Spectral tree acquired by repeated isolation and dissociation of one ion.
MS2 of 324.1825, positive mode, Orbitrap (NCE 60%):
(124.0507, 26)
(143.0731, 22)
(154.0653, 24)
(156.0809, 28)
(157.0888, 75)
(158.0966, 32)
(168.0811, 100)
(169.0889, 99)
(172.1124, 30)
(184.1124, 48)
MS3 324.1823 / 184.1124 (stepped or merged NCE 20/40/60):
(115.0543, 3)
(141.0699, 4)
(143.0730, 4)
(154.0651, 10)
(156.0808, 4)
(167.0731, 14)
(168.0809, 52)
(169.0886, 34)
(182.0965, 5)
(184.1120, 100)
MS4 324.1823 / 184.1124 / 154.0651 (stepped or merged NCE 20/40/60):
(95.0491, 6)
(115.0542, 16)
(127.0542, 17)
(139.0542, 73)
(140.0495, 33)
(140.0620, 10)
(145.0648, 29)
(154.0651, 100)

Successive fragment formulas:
C18H22N5O+, minus C5H8N4O gives C13H14N+, minus C2H6 gives C11H8N+
Adduct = [M+H]+
Formula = C18H21N5O
Smiles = CC1=Nc2ccccc2C12CCN(C(=O)Nc1cnn(C)c1)CC2
